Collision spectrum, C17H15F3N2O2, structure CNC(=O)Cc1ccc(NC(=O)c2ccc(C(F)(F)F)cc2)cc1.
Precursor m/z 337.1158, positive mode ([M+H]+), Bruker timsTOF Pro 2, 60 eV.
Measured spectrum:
> 30 %: m/z 145.027 [C7H4F3+] / 173.022 [C8H4F3O+]
5–30 %: m/z 123.025
≤ 5 %: m/z 95.029 / 107.049 [C7H7O+] / 126.028 [C7H4F2+]
CCS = 188.5
